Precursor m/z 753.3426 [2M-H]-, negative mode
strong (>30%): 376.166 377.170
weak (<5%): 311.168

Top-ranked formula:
C22H23N3O3
What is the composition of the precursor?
C44H45N6O6-
Annotate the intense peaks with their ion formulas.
376.166 C22H22N3O3-
Instrument:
Bruker timsTOF Pro 2
Energy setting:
stepped 20/40 eV
CCS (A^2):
278.8
